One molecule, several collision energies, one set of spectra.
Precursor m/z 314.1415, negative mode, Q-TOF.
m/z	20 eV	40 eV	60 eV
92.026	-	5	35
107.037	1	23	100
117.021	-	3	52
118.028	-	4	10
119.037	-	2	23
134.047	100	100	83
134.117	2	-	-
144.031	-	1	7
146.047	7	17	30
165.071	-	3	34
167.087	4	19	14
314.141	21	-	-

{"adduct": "[M-H]-", "fragments": "167.087 C13H11-; 165.071 C13H9-; 146.047 C6H4N5-; 134.047 C5H4N5-; 119.037 C5H3N4-; 118.028 C5H2N4-; 117.021 C5HN4-", "formula": "C19H17N5", "smiles": "c1ccc(C(CNc2ncnc3nc[nH]c23)c2ccccc2)cc1"}
